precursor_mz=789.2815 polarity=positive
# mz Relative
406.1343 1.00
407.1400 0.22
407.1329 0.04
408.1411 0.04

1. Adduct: [2M+Na]+
2. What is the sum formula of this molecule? C21H19F2N3O2
3. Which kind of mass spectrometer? Bruker timsTOF Pro 2
4. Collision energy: 20 eV
5. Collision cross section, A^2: 286.8
